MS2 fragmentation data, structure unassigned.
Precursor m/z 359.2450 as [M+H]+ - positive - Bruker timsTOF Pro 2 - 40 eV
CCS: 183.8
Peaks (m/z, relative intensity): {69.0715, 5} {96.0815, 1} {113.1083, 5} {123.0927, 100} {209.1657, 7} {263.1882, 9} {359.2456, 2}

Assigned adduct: [M+H]+. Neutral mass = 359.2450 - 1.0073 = 358.2377 Da.
Formula: C20H30N4O2, +2.4 ppm, RDBE 8 (one of 24 candidates at 10 ppm).
Major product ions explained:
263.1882 C14H23N4O+, loss of C6H8O
209.1657 C12H21N2O+, loss of C8H10N2O
123.0927 C7H11N2+, loss of C13H20N2O2
113.1083 C6H13N2+, loss of C14H18N2O2
69.0715 C5H9+, loss of C15H22N4O2
Putative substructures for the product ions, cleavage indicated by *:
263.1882 *N1C2CCC1CN(C(=O)C(C)c1c(C)n[nH]c1C)C2
209.1657 *N1CC2CCC(C1)N2C(=O)C1(C)CCC1
123.0927 *C(C)c1c(C)n[nH]c1C
113.1083 *N1CC2CCC(C1)N2*
Confirmed: Cc1n[nH]c(C)c1C(C)C(=O)N1CC2CCC(C1)N2C(=O)C1(C)CCC1 (C20H30N4O2).
